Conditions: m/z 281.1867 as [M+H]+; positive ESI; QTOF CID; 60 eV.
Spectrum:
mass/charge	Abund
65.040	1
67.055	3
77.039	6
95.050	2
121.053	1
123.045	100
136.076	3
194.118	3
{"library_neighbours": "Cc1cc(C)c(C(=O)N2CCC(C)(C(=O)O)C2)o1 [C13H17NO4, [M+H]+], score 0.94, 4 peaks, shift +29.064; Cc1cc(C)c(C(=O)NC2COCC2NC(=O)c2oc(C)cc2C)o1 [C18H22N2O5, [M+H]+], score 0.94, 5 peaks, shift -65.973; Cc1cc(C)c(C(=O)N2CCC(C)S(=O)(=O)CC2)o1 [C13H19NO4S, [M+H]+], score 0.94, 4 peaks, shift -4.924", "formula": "C15H24N2O3", "fragments": "123.045 C7H7O2+; 77.039 C6H5+", "groups": "amide, tertiary amine, morpholine, furan", "smiles": "Cc1coc(C(=O)N(C)C(C)CN2CCOCC2)c1C"}
